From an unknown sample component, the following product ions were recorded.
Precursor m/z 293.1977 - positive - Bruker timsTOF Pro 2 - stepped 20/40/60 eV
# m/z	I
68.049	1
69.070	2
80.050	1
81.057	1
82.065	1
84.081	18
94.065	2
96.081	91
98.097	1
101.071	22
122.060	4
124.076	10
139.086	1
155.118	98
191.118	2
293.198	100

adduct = [M+H]+
formula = C15H24N4O2
smiles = CNC(=O)CN1CCC(NCc2cccc(OC)n2)CC1
